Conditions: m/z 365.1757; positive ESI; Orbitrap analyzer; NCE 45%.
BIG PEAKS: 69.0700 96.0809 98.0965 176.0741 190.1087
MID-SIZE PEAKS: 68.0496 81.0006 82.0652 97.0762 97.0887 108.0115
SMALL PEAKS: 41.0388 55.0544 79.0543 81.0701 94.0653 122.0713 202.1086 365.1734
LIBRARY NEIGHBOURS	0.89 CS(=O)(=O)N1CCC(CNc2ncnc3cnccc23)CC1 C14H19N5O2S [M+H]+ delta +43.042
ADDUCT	[M+H]+
FORMULA	C16H24N6O2S
FRAGMENTS	98.0965 C6H12N+, 96.0809 C6H10N+, 69.0700 C5H9+
SMILES	Cc1cc(C)n(-c2ccnc(NC3CCN(S(C)(=O)=O)CC3C)n2)n1
